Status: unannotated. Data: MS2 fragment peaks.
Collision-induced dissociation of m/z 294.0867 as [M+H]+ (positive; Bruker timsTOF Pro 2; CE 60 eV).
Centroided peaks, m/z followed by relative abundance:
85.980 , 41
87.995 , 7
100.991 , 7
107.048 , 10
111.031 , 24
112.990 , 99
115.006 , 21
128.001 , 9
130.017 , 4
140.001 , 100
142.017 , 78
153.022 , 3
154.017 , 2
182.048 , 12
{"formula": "C11H12ClN7O", "smiles": "O=C(Nc1nnc[nH]1)c1nc(N2CCCC2)ncc1Cl"}
